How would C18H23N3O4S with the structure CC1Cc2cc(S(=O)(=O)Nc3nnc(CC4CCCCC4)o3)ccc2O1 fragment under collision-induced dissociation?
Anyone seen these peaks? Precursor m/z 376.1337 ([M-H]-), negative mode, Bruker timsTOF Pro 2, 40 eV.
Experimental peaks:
# +++, >30%
197.028 / 237.034
# ++, 5-30%
133.066
# +, <5%
103.968 / 173.071 / 179.106
CCS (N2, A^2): 194.3
